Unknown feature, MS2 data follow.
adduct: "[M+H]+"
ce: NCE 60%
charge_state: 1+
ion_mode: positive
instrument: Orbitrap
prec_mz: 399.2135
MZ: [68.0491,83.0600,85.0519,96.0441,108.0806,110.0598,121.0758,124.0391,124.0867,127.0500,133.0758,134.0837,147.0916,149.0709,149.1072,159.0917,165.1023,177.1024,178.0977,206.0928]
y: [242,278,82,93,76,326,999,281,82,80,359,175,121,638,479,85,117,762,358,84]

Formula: C20H26N6O3
Smiles: CN1C(=O)CC(C(=O)NCc2cccnc2N2CCOCC2)C1c1nccn1C
